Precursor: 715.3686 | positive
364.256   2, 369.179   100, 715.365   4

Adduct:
[2M+Na]+
Monoisotopic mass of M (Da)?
346.1893
Proposed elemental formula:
C19H26N2O4
Rings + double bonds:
8
Which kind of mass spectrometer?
Bruker timsTOF Pro 2
Which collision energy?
20 eV
Collision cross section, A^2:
274.2
